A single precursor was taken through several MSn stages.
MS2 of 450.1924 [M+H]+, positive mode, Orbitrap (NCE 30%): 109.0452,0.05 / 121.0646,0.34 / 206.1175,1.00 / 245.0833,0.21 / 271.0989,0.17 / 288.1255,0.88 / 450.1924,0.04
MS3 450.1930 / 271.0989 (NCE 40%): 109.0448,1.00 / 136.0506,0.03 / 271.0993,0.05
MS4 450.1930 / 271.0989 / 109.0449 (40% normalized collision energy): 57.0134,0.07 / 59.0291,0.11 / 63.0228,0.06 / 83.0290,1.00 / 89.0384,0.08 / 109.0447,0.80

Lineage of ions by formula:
C24H25FN5O3+, minus C10H13NO2 gives C14H12FN4O+, minus C7H6N4O gives C7H6F+
- Molecular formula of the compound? C24H24FN5O3
- Deduced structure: COc1ccc(CCC(=O)NCCn2ncc3c(=O)n(Cc4ccccc4F)cnc32)cc1
